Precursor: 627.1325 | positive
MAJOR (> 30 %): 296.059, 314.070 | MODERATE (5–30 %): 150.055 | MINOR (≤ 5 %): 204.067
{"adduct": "[2M+H]+", "formula": "C13H15NO6S", "precursor_ion": "C26H31N2O12S2+", "smiles": "COc1cc(NC(=O)C2CCCS2(=O)=O)ccc1C(=O)O", "name": "4-(1,1-dioxo-1lambda6-thiolane-2-amido)-2-methoxybenzoic acid", "instrument": "Bruker timsTOF Pro 2", "collision_energy": "20/40/60 eV combined", "ccs": "226.6"}
